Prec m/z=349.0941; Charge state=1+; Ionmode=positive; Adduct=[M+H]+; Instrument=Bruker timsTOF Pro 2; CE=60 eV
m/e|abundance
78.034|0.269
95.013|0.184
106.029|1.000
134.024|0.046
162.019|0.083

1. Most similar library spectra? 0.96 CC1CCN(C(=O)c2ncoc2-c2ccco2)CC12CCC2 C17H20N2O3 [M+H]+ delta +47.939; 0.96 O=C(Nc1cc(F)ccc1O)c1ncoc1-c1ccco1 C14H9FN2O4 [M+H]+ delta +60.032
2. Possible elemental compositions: C12H18Cl2N6O2 (0.0 ppm), C11H9F5N8 (-0.6 ppm), C18H12N4O4 (+2.8 ppm); 105 CHNOPSFCl formulas within 10 ppm
3. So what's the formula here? C18H12N4O4
4. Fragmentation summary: 162.019 C8H4NO3+, 134.024 C7H4NO2+, 106.029 C6H4NO+, 78.034 C5H4N+
5. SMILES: O=C(Nc1ccc(Oc2ncccn2)cc1)c1ncoc1-c1ccco1
6. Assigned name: 5-(furan-2-yl)-N-[4-(pyrimidin-2-yloxy)phenyl]-1,3-oxazole-4-carboxamide
